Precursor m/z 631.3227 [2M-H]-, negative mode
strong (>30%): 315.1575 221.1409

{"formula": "C15H20N6O2", "fragments": "315.1575 C15H19N6O2-; 221.1409 C11H17N4O-", "groups": "amide; methoxy; pyrrolidine; pyrazole", "smiles": "COCc1n[nH]c(C2CN(C(=O)c3cn[nH]c3)CC2C2CC2)n1", "name": "5-[(3R,4R)-4-cyclopropyl-1-(1H-pyrazole-4-carbonyl)pyrrolidin-3-yl]-3-(methoxymethyl)-1H-1,2,4-triazole", "instrument": "Bruker timsTOF Pro 2", "collision_energy": "stepped 20/40/60 eV", "ccs": "243.6"}
